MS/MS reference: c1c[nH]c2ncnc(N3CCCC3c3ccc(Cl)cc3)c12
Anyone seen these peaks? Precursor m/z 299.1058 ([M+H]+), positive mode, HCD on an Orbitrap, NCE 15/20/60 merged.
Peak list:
Intense: m/z 129.0697 130.0775 299.1060
Moderate: m/z 115.0540 119.0476 125.0151 128.0618 147.0664 159.0665 165.0466
Faint: m/z 118.0398 148.0742
